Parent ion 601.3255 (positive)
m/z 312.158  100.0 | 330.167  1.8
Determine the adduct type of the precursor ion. [2M+Na]+. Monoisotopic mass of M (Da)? 289.1678. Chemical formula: C17H23NO3. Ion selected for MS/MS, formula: C34H46N2NaO6+. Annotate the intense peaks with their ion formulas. 312.158 C17H23NNaO3+. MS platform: Bruker timsTOF Pro 2. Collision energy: 60 eV. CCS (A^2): 255.0.
